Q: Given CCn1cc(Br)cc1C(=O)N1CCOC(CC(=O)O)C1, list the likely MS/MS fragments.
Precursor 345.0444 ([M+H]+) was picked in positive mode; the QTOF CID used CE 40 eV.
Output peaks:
Strong (30-100%): 199.9712 [C7H7BrNO+]. Medium (5-30%): 93.0580 [C6H7N+]	171.9400 [C5H3BrNO+]	171.9762 [C6H7BrN+]. Weak (0-5%): 92.0508 [C6H6N+]	143.9451 [C4H3BrN+]	181.9607 [C7H5BrN+].
CCS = 168.0
